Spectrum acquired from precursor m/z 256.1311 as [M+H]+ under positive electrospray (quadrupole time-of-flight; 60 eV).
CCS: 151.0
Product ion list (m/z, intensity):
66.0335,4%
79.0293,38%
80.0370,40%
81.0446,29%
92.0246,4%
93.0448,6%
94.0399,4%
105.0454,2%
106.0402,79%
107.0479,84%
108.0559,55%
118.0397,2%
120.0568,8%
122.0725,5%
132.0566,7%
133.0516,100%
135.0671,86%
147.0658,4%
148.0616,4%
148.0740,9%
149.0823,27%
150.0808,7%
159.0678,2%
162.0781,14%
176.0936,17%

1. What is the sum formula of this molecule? C12H13N7
2. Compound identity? N,9-dimethyl-N-[(pyrimidin-2-yl)methyl]-9H-purin-6-amine
3. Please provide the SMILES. CN(Cc1ncccn1)c1ncnc2c1ncn2C
